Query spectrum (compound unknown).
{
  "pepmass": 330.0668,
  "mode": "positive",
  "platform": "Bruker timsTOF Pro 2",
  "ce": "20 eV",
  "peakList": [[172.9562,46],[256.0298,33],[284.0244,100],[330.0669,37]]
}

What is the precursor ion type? [M+H]+. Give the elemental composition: C15H17Cl2NO3. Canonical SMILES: CCOC(=O)C1CCCN(C(=O)c2cc(Cl)cc(Cl)c2)C1.
